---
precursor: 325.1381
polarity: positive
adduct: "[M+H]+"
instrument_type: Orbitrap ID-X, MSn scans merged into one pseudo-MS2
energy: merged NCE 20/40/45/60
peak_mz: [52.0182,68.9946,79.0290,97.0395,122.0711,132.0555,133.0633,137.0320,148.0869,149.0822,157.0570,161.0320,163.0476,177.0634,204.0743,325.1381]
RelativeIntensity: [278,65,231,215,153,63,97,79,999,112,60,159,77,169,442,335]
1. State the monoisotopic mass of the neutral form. 324.1310
2. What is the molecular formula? C14H15F3N6
3. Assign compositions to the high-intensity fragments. 204.0743 C8H9F3N3+, 161.0320 C6H4F3N2+, 148.0869 C8H10N3+, 122.0711 C6H8N3+, 79.0290 C4H3N2+
4. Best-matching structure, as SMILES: Cc1nc(N2CCN(c3cnccn3)CC2)cc(C(F)(F)F)n1
